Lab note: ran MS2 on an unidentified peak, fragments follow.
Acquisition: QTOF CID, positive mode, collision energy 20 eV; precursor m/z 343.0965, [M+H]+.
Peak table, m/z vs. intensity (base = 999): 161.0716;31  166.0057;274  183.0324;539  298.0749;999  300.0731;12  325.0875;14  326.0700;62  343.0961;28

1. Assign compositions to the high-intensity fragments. 298.0749 C16H13ClN3O+, 183.0324 C8H8ClN2O+, 166.0057 C8H5ClNO+
2. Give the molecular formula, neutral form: C17H15ClN4O2
3. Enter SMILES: NC(=O)c1cc(Cl)ccc1NCc1nnc(Cc2ccccc2)o1
4. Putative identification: 2-{[(5-benzyl-1,3,4-oxadiazol-2-yl)methyl]amino}-5-chlorobenzamide
